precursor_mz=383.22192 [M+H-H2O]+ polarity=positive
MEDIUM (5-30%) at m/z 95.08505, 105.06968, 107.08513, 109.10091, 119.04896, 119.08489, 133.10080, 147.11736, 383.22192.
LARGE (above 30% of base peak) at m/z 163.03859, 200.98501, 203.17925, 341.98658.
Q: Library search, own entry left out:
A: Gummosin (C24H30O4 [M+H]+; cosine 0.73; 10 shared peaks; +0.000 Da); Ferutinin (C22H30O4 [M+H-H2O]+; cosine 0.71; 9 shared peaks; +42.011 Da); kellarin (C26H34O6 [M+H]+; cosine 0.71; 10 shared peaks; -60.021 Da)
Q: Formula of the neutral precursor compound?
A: C24H32O5
Q: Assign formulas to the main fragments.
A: 203.17925 C15H23+; 163.03859 C9H7O3+; 119.08489 C9H11+; 109.10091 C8H13+; 107.08513 C8H11+
Q: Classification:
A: Phenylpropanoids and polyketides > Coumarins and derivatives
Q: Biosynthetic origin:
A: Shikimates and Phenylpropanoids / Coumarins / Simple coumarins
Q: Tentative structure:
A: CC1(O)CCC2C(C)(C)C(O)CCC2(C)C1COc1ccc2ccc(=O)oc2c1
Q: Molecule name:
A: 7-[(2,6-dihydroxy-2,5,5,8a-tetramethyl-3,4,4a,6,7,8-hexahydro-1H-naphthalen-1-yl)methoxy]chromen-2-one
Q: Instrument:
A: Orbitrap ID-X
Q: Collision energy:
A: NCE 20/30/60 merged
